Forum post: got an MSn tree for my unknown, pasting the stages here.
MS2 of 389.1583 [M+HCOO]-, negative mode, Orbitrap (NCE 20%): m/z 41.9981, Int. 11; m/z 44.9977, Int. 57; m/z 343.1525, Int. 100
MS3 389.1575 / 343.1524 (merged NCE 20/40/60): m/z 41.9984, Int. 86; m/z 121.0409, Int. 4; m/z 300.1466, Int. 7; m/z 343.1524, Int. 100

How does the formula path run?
C17H21N6O5-, minus CH2O2 gives C16H19N6O3-
1. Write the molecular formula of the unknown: C16H20N6O3
2. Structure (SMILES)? NC(=O)c1ccc(C(=O)Nc2cnn(CCN3CCOCC3)c2)nc1
